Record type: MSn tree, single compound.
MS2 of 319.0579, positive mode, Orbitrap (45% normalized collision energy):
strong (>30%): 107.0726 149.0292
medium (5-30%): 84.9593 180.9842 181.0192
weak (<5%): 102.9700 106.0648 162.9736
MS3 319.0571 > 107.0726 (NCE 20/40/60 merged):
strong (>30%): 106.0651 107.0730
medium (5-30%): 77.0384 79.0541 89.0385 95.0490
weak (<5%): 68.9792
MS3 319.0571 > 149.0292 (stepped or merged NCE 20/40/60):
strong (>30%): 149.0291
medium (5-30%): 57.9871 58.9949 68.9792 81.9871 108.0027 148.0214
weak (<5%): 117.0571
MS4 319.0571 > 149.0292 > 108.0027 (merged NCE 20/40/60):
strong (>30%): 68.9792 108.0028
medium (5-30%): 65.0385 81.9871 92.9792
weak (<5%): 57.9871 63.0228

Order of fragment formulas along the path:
C15H15N2O2S2+ -(C8H6NO2S2)-> C7H9N+
C15H15N2O2S2+ -(C7H8NO2S)-> C8H7NS+ -(C2H3N)-> C6H4S+
Adduct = [M+H]+
Formula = C15H14N2O2S2
Smiles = Cc1nc2ccc(S(=O)(=O)Nc3ccccc3C)cc2s1
